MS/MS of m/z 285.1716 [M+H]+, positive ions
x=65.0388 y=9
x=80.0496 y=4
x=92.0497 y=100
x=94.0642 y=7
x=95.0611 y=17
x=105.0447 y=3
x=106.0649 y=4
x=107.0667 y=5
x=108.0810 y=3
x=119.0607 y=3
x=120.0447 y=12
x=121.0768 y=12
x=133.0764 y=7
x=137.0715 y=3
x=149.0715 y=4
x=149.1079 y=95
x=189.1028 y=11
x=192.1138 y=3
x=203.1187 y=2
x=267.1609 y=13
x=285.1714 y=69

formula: C16H20N4O
precursor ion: C16H21N4O+
fragments: 267.1609 C16H19N4+, 189.1028 C11H13N2O+, 149.1079 C9H13N2+, 121.0768 C7H9N2+, 120.0447 C7H6NO+, 95.0611 C5H7N2+, 92.0497 C6H6N+, 65.0388 C5H5+
smiles: C1CCCC(c2ccnn2C)N1C(=O)c1cccc(C)n1
name: 2-methyl-6-[2-(1-methyl-1H-pyrazol-5-yl)piperidine-1-carbonyl]pyridine
instrument: Bruker timsTOF Pro 2
collision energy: stepped 20/40/60 eV
ccs: 172.1
